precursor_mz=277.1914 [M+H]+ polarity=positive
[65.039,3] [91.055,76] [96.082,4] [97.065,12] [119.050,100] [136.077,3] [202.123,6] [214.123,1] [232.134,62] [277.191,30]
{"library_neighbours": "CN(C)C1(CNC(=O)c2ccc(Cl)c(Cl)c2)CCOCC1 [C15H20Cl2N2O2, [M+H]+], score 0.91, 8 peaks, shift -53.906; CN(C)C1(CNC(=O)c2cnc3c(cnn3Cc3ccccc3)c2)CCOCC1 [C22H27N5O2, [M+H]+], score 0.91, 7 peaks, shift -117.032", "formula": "C16H24N2O2", "fragments": "232.134 C14H18NO2+, 202.123 C13H16NO+, 136.077 C8H10NO+, 119.050 C8H7O+, 97.065 C6H9O+, 96.082 C6H10N+, 91.055 C7H7+, 65.039 C5H5+", "groups": "amide, tertiary amine, benzene ring", "smiles": "N(CC1(N(C)C)CCOCC1)C(=O)c1ccccc1C", "instrument": "Bruker timsTOF Pro 2", "collision_energy": "20/40/60 eV combined", "ccs": "166.2"}
